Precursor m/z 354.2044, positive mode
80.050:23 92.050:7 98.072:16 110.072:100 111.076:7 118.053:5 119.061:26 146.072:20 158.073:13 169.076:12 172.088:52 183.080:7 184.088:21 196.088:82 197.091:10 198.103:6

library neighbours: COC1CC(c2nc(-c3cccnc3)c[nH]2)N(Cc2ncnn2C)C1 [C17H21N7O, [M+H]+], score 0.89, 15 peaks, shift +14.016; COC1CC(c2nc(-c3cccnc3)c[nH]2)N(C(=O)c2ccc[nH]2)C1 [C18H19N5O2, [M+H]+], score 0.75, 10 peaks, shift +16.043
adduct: [M+H]+
formula: C18H23N7O
precursor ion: C18H24N7O+
smiles: COC1CC(c2nc(-c3cccnc3)c[nH]2)N(Cc2nnc(C)n2C)C1
instrument: Bruker timsTOF Pro 2
collision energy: 60 eV
ccs: 186.6
